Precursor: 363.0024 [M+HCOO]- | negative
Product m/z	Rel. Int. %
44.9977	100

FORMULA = C11H15BrN2O2S
SMILES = O=C(NCc1ccc(Br)s1)NCC1CCCO1
INSTRUMENT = Orbitrap ID-X
COLLISION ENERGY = NCE 20%
